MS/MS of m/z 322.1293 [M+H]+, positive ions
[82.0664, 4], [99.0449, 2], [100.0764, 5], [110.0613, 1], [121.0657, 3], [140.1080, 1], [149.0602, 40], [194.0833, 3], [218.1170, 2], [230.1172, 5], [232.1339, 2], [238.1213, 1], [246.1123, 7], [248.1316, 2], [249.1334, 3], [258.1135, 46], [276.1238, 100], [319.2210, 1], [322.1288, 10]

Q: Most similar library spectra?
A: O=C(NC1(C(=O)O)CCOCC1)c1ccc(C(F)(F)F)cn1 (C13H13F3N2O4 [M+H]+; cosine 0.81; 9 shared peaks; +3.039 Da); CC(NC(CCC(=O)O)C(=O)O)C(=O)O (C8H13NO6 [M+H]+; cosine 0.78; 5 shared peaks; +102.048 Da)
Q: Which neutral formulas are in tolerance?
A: C9H16F5N5O2 (-1.2 ppm), C12H15F4N5O (+2.3 ppm), C16H19NO6 (+2.4 ppm), C11H20ClF4N3O (-3.4 ppm), C10H21F2NO8 (-4.7 ppm); 42 CHNOPSFCl formulas within 10 ppm
Q: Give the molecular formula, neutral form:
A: C16H19NO6
Q: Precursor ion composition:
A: C16H20NO6+
Q: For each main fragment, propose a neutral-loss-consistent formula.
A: 276.1238 C15H18NO4+, 258.1135 C15H16NO3+, 246.1123 C14H16NO3+, 230.1172 C14H16NO2+, 149.0602 C9H9O2+, 121.0657 C8H9O+, 100.0764 C5H10NO+, 82.0664 C5H8N+
Q: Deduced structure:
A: CC1Oc2ccccc2OC1C(=O)NC1(C(=O)O)CCOCC1
Q: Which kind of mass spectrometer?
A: Bruker timsTOF Pro 2
Q: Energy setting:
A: 20 eV
Q: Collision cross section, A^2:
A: 165.2
